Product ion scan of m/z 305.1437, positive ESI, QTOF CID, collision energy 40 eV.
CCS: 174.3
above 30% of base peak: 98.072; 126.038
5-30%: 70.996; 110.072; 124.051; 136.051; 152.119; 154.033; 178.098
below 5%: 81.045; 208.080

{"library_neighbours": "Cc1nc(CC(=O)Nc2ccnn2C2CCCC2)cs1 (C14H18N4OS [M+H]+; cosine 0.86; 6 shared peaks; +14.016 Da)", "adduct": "[M+H]+", "formula": "C15H20N4OS", "precursor_ion": "C15H21N4OS+", "fragments": "154.033 C7H8NOS+; 152.119 C8H14N3+; 126.038 C6H8NS+; 110.072 C5H8N3+; 98.072 C4H8N3+", "name": "N-[1-(cyclopropylmethyl)-4-methyl-1H-pyrazol-5-yl]-2-(2-ethyl-1,3-thiazol-4-yl)acetamide", "smiles": "CCc1nc(CC(=O)Nc2c(C)cnn2CC2CC2)cs1"}
